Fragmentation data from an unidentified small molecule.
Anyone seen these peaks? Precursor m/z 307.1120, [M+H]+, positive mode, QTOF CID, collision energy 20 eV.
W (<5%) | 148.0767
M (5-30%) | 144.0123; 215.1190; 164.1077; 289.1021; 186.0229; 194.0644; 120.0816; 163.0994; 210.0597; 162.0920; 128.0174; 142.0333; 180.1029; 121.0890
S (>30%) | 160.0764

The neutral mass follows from [M+H]+ as 307.1120 - 1.0073 = 306.1047 Da.
Candidate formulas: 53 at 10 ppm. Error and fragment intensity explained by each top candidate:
C13H12F2N6O +2.1 ppm, 89%
C15H18N2O3S +3.0 ppm, 100%
C9H19N6O2PS +6.3 ppm, 96%
Taking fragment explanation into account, C15H18N2O3S ranks highest (+3.0 ppm; RDBE 8).
Key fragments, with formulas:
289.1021 C15H17N2O2S+, loss of water (H2O)
186.0229 C7H8NO3S+, loss of C8H11N
164.1077 C10H14NO+, loss of C5H5NO2S
160.0764 C10H10NO+, loss of C5H9NO2S
144.0123 C5H6NO2S+, loss of C10H13NO
Substructures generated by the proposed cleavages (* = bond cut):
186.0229 *C(=O)CS(=O)Cc1cc(C)on1
164.1077 *CC(=O)Nc1c(C)cccc1C
160.0764 *CC(=O)Nc1c(C)cccc1C
144.0123 *S(=O)Cc1cc(C)on1
The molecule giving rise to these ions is Cc1cc(CS(=O)CC(=O)Nc2c(C)cccc2C)no1 (C15H18N2O3S).
